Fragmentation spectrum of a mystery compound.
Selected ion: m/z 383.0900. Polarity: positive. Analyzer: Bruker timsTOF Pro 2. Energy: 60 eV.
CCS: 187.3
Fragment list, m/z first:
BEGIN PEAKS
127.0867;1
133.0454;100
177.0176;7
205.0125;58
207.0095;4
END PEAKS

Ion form [M+H]+; neutral M computed as 383.0900 - 1.0073 = 382.0827.
Of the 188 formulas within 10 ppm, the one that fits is C17H19FN2O3S2 (+1.6 ppm, RDBE 9).
Proposed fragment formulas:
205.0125 C11H6FOS+, loss of C6H14N2O2S
177.0176 C10H6FS+, loss of C7H14N2O3S
Conclusion: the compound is O=C(c1ccc(-c2ccccc2F)s1)N1CCCC(NS(C)(=O)=O)C1, formula C17H19FN2O3S2.
Stereochemistry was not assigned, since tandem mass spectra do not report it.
